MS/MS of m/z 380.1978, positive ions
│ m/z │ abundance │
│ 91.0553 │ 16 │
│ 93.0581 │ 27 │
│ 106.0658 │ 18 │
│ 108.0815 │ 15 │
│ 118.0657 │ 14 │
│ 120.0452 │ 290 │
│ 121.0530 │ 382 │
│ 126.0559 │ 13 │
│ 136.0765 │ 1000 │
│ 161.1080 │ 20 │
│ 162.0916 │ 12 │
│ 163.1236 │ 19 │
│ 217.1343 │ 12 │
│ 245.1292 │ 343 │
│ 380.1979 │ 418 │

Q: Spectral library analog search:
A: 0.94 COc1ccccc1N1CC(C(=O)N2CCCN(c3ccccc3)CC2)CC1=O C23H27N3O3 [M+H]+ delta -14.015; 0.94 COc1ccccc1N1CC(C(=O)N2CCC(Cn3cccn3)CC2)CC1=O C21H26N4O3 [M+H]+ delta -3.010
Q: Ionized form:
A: [M+H]+
Q: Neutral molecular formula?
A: C22H25N3O3
Q: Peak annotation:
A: 245.1292 C14H17N2O2+, 136.0765 C8H10NO+, 121.0530 C7H7NO+, 120.0452 C7H6NO+
Q: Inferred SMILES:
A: COc1ccccc1N1CC(C(=O)N2CCN(c3ccccc3)CC2)CC1=O
Q: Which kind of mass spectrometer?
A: Bruker timsTOF Pro 2
Q: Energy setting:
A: 20/40/60 eV combined
Q: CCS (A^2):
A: 196.7
